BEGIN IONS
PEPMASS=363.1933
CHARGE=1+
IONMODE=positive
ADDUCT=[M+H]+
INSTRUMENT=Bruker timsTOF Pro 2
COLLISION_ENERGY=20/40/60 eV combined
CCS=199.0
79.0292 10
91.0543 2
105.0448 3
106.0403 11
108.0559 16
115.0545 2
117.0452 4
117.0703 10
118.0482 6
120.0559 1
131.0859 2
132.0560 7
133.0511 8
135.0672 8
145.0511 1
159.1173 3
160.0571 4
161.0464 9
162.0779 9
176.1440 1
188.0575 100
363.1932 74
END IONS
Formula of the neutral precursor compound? C20H22N6O. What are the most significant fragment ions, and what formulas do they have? 188.0575 C8H6N5O+; 162.0779 C7H8N5+; 133.0511 C6H5N4+; 117.0703 C9H9+; 79.0292 C4H3N2+. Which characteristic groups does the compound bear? urea, benzene ring, pyrazole, pyrimidine. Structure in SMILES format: O=C(NCC1CCc2ccccc2CC1)Nc1cnn(-c2ncccn2)c1. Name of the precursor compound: 3-[1-(pyrimidin-2-yl)-1H-pyrazol-4-yl]-1-({6,7,8,9-tetrahydro-5H-benzo[7]annulen-7-yl}methyl)urea.
